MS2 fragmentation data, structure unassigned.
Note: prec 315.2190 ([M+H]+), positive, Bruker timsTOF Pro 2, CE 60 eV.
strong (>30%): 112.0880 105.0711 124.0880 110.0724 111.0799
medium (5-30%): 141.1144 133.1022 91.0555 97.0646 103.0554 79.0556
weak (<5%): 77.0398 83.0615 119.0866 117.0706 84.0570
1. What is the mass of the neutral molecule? 314.2107
2. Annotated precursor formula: C18H27N4O+
3. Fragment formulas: 124.0880 C6H10N3+, 112.0880 C5H10N3+, 111.0799 C7H11O+, 110.0724 C5H8N3+, 105.0711 C8H9+
4. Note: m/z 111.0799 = C7H11O+
5. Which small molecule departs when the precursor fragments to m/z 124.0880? C12H17NO
6. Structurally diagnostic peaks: 91.0555 = benzyl/tropylium; 77.0398 = phenyl
7. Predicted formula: C18H26N4O
8. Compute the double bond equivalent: 8
9. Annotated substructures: amide, benzene ring
10. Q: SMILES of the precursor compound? CCc1ccc(C(C)CC(=O)NCC(C)c2nncn2C)cc1
